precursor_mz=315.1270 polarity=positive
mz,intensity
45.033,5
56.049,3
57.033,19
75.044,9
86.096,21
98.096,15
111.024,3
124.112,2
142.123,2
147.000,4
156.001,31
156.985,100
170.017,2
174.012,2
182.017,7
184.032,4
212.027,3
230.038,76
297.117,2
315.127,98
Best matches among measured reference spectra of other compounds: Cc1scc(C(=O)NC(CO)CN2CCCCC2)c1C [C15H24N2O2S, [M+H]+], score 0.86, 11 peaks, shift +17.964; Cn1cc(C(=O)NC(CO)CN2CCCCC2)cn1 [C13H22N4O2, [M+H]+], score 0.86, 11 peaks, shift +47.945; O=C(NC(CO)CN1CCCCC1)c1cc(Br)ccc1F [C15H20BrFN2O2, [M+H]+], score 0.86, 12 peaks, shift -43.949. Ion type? [M+H]+. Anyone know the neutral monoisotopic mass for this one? 314.1197. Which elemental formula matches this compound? C15H20ClFN2O2. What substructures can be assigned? amide; alcohol; tertiary amine; benzene ring; piperidine; aryl fluoride; aryl chloride. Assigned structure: O=C(NC(CO)CN1CCCCC1)c1cc(F)cc(Cl)c1. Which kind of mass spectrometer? Orbitrap ID-X. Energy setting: merged NCE 20/30/45/60.
